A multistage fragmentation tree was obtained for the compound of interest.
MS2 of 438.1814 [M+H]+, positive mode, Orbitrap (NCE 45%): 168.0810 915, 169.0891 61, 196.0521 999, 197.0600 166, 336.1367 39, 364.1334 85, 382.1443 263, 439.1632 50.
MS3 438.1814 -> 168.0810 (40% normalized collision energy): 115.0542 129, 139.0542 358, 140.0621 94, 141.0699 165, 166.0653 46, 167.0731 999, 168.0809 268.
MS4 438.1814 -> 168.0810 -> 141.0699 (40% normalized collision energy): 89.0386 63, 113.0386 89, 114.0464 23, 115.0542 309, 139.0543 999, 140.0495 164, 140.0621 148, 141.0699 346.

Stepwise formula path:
C27H24N3O3+ -(C15H14N2O3)-> C12H10N+ -(CHN)-> C11H9+
formula	C27H23N3O3
smiles	CN(Cc1cccc(-c2ccncc2)c1)C(=O)Oc1ccc(-c2ccc(C(N)=O)cc2)cc1
